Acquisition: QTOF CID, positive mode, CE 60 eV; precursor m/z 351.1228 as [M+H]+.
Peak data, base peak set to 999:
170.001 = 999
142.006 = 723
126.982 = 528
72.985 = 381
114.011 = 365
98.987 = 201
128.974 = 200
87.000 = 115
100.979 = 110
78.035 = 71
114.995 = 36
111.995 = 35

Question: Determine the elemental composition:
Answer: C16H19ClN4O3
Question: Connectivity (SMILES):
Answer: COc1ncc(C(=O)NC2CCC(Cc3nnc(C)o3)C2)cc1Cl
